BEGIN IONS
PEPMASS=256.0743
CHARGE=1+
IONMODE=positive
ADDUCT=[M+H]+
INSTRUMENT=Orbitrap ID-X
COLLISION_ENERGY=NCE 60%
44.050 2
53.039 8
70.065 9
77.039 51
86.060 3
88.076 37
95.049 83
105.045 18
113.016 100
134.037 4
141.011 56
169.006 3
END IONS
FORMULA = C12H14ClNO3
SMILES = O=C(O)C(c1ccc(Cl)cc1)N1CCOCC1
NAME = (4-Chloro-phenyl)-morpholin-4-yl-acetic acid
